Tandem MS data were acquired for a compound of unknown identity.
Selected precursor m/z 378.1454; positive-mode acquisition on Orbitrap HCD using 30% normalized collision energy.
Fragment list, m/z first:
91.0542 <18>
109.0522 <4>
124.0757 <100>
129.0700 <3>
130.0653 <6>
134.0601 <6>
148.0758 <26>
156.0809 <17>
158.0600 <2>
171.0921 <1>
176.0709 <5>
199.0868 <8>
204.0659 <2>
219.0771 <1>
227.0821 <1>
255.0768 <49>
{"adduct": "[M+H]+", "neutral_mass": "377.1376", "precursor_ion": "C21H20N3O4+", "fragments": "255.0768 C14H11N2O3+; 148.0758 C9H10NO+; 124.0757 C7H10NO+", "diagnostic_ions": "91.0542 = benzyl/tropylium", "formula": "C21H19N3O4", "rdbe": "14", "class": "Amino acids, peptides, and analogues", "groups": "amide, lactam, benzene ring", "smiles": "CN1C(=O)C(NC(=O)c2cc(Cc3ccccc3)on2)COc2ccccc21"}
